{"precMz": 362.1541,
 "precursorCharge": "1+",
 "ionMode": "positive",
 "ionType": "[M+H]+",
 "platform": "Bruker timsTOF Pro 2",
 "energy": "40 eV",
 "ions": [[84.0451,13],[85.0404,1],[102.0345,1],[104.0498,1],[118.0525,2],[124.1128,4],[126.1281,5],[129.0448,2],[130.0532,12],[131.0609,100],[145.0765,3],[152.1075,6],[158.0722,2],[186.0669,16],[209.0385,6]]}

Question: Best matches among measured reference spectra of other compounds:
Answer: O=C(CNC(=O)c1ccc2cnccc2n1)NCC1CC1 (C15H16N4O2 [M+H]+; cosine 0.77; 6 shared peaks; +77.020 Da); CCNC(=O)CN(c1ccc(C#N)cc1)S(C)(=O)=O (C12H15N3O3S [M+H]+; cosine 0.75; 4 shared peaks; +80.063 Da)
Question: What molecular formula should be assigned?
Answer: C18H23N3O3S
Question: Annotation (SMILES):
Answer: CS(=O)(=O)N(CC(=O)N(C1CCCC1)C1CC1)c1ccc(C#N)cc1
Question: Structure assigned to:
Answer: 2-[N-(4-cyanophenyl)methanesulfonamido]-N-cyclopentyl-N-cyclopropylacetamide
